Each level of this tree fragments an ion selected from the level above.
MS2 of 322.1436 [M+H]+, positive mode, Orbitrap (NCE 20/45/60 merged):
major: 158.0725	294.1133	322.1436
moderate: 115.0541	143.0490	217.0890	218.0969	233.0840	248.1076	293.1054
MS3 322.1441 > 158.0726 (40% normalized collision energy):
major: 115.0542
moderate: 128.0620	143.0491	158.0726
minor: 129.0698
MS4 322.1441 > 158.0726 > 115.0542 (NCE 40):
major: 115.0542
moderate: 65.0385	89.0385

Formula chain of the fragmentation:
C20H20NO3+ -(C9H10NO2)-> C11H10O+ -(C2H3O)-> C9H7+
- What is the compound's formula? C20H19NO3
- What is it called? CDC25B-IN-1
- Structure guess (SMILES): N(c1cccc(C(=O)OCC)c1)c1cc(OC)cc2ccccc12
